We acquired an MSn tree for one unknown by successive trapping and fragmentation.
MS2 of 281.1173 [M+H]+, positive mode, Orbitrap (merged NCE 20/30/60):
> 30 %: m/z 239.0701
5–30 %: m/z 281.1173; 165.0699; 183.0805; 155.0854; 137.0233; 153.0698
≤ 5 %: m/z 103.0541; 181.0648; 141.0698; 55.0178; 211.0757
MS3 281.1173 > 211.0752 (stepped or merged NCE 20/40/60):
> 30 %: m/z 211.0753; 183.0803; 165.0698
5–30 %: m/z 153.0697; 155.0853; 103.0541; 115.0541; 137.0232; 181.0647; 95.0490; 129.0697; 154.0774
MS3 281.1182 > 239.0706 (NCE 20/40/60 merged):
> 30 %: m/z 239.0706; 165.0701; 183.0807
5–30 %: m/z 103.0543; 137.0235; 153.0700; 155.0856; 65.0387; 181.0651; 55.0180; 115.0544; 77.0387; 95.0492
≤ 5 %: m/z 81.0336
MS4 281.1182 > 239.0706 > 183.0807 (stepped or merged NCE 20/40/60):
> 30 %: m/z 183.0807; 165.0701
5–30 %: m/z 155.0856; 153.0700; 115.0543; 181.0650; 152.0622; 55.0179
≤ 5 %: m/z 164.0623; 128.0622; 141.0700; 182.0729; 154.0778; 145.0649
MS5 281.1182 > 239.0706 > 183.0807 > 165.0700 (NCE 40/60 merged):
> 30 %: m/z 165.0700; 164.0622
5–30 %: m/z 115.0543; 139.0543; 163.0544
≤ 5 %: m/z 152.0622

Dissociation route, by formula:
C18H17O3+ -(C4H6O)-> C14H11O2+
C18H17O3+ -(C3H6)-> C15H11O3+ -(C2O2)-> C13H11O+ -(H2O)-> C13H9+
Formula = C18H16O3
Name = ipriflavone
Smiles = CC(C)Oc1ccc2c(=O)c(-c3ccccc3)coc2c1
